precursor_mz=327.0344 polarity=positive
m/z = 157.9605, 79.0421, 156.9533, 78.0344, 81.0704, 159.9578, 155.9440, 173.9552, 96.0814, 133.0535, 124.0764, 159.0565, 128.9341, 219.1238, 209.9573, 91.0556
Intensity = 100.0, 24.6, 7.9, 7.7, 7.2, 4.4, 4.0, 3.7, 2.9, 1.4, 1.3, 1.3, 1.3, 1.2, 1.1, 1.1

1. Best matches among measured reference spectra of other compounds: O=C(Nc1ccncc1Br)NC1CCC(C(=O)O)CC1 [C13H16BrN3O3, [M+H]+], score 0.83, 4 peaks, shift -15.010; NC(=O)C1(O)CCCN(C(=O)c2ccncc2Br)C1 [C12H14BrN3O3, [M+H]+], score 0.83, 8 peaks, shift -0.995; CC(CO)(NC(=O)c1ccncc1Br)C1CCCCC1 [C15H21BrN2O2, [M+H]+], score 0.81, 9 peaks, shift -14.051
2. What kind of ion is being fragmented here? [M+H]+
3. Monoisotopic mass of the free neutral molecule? 326.0266
4. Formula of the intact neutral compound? C13H15BrN2O3
5. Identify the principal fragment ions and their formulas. 157.9605 C5H5BrN+, 156.9533 C5H4BrN+, 155.9440 C5H3BrN+, 81.0704 C6H9+, 79.0421 C5H5N+, 78.0344 C5H4N+
6. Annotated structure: CC1CCC(C(=O)O)CN1C(=O)c1ccncc1Br
7. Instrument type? Bruker timsTOF Pro 2
8. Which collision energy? 60 eV
